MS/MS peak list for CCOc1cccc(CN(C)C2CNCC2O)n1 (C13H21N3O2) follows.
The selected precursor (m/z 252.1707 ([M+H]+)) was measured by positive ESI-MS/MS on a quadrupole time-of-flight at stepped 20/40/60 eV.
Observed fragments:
252.1710; 1.00 / 167.1184; 0.30 /
80.0500; 0.18 / 136.0760; 0.17 /
108.0449; 0.10 / 208.1450; 0.09 /
139.0870; 0.08 / 179.1183; 0.06 /
81.0338; 0.04 / 177.1025; 0.04 /
68.0497; 0.03 / 149.0717; 0.03 /
163.0870; 0.03 / 72.0688; 0.03 /
110.0605; 0.03 / 234.1604; 0.02
CCS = 156.3
